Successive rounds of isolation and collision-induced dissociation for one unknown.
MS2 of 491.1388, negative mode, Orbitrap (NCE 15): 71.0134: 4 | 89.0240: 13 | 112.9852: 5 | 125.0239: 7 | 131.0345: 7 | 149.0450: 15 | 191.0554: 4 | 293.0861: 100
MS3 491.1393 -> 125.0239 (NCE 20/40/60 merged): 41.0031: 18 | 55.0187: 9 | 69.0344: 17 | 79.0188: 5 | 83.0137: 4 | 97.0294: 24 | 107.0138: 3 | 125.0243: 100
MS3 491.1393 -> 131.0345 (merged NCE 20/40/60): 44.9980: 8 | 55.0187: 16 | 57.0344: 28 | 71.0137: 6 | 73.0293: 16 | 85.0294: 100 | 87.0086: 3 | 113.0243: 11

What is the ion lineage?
C20H27O14- -(C14H22O11)-> C6H5O3-
C20H27O14- -(C15H20O10)-> C5H7O4-
- In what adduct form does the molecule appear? [M+HCOO]-
- Formula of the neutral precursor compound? C19H26O12
- Any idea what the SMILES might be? c1(OC2OC(COC3OCC(O)C(O)C3O)C(O)C(O)C2O)ccccc1C(=O)OC
- What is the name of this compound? Gaultherin
- Known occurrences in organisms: Paeonia tenuifolia, Paeonia anomala and others
